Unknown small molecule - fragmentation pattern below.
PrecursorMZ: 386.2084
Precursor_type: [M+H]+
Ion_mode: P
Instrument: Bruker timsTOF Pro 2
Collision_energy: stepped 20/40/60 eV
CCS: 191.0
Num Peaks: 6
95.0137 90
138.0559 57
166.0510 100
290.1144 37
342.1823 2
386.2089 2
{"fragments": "166.0510 C8H8NO3+; 138.0559 C7H8NO2+; 95.0137 C5H3O2+", "formula": "C21H27N3O4", "rdbe": "10", "smiles": "o1cccc1C(=O)N(C)CC(=O)NCc1ccnc(OC2CCC(C)CC2)c1", "name": "2-[1-(furan-2-yl)-N-methylformamido]-N-({2-[(4-methylcyclohexyl)oxy]pyridin-4-yl}methyl)acetamide"}
